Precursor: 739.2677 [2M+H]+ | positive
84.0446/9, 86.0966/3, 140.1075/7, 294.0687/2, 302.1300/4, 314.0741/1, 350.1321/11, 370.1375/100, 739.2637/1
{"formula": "C17H18F3N3O3", "precursor_ion": "C34H37F6N6O6+", "fragments": "370.1375 C17H19F3N3O3+; 140.1075 C8H14NO+; 84.0446 C4H6NO+", "smiles": "CC(C)CN1CC(c2nc(-c3cc(OC(F)F)ccc3F)no2)CC1=O", "instrument": "Bruker timsTOF Pro 2", "collision_energy": "stepped 20/40/60 eV", "ccs": "250.2"}
